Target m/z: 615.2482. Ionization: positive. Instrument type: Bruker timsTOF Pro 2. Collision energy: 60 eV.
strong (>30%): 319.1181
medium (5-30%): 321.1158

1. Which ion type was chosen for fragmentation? [2M+Na]+
2. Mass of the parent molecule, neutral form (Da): 296.1292
3. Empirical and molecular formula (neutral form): C15H21ClN2O2
